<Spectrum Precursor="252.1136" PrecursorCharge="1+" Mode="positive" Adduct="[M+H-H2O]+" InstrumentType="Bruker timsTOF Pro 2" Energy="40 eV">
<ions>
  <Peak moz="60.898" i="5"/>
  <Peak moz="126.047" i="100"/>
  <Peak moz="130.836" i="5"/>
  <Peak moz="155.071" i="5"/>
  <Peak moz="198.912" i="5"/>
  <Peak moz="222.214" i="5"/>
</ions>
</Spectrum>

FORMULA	C12H16FN3O3
FRAGMENTS	126.047 C5H5FN3+
GROUPS	carboxylic acid; pyrimidine; aryl fluoride
SMILES	O=C(O)C(CNc1ncc(F)cn1)C1CCOCC1
NAME	3-[(5-fluoropyrimidin-2-yl)amino]-2-(oxan-4-yl)propanoic acid
